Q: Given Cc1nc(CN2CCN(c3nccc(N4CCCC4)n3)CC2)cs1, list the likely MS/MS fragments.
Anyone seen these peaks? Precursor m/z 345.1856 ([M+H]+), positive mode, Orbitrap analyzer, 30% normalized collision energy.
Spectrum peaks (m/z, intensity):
m/z 191.1289 intensiteit 100 C10H15N4+,
m/z 345.1851 intensiteit 25 C17H25N6S+,
m/z 112.0755 intensiteit 10,
m/z 217.1449 intensiteit 5 C12H17N4+,
m/z 181.0794 intensiteit 2 C9H13N2S+,
m/z 127.0865 intensiteit 2
